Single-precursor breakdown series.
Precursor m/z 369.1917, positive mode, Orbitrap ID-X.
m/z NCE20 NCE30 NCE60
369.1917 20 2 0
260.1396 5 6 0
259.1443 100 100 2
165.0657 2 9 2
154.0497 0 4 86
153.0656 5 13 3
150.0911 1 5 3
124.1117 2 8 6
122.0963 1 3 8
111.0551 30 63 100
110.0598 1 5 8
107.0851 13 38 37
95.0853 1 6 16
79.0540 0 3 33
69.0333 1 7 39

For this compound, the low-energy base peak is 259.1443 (C15H19N2O2+) and the high-energy base peak is 111.0551 (C5H7N2O+).
What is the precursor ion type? [M+H]+. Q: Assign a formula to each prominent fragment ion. 259.1443 C15H19N2O2+; 153.0656 C7H9N2O2+; 111.0551 C5H7N2O+; 107.0851 C8H11+; 95.0853 C7H11+; 79.0540 C6H7+. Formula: C20H24N4O3. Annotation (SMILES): c1nc(OCC23CCCC2CN(C(=O)c2cc(C4CC4)on2)C3)ncc1C. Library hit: 2-{[2-(5-cyclopropyl-1,2-oxazole-3-carbonyl)-octahydrocyclopenta[c]pyrrol-3a-yl]methoxy}-5-methylpyrimidine.
